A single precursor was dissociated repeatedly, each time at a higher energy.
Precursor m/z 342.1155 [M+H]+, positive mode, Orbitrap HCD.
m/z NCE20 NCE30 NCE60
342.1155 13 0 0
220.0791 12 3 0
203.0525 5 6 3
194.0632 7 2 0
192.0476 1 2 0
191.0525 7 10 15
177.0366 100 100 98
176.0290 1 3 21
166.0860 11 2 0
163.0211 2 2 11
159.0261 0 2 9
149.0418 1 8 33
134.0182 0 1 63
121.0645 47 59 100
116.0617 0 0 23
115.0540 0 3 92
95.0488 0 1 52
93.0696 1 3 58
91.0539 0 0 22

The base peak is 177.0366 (C10H9OS+) when the collision energy is low and 121.0645 (C8H9O+) when it is high.
Fragments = 220.0791 C12H14NOS+, 177.0366 C10H9OS+, 176.0290 C10H8OS+, 166.0860 C9H12NO2+, 163.0211 C9H7OS+, 149.0418 C9H9S+, 134.0182 C8H6S+, 121.0645 C8H9O+
Formula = C19H19NO3S
Smiles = CC(Oc1ccccc1)C(=O)NCCc1ccc(-c2ccoc2)s1
